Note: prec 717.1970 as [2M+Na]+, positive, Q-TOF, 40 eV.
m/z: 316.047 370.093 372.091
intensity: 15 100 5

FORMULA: C17H18ClN3O3
PRECURSOR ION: C34H36Cl2N6NaO6+
